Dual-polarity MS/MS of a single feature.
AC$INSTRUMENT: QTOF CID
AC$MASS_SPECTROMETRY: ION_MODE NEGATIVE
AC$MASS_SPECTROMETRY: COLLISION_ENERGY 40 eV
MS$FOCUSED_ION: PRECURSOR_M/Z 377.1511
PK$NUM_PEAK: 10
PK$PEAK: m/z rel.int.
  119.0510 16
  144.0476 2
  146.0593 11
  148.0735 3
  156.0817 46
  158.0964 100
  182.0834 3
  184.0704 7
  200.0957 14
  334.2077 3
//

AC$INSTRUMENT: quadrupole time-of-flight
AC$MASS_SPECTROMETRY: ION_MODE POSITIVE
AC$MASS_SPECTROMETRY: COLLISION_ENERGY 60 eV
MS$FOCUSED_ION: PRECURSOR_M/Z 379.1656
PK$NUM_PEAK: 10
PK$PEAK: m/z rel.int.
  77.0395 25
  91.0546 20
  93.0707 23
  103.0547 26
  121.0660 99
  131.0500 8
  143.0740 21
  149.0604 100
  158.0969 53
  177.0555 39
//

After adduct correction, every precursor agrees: 378.1584 from 377.1511 as [M-H]-; 378.1583 from 379.1656 as [M+H]+.
{"formula": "C22H22N2O4", "fragments": "from the [M+H]+ precursor, 177.0555 C10H9O3+, 158.0969 C11H12N+, 149.0604 C9H9O2+, 121.0660 C8H9O+, 103.0547 C8H7+", "smiles": "CCc1cccc2c(CC(=O)NC(C(=O)O)c3ccc4c(c3)CCO4)c[nH]c12", "name": "2-(2,3-dihydro-1-benzofuran-5-yl)-2-[2-(7-ethyl-1H-indol-3-yl)acetamido]acetic acid"}
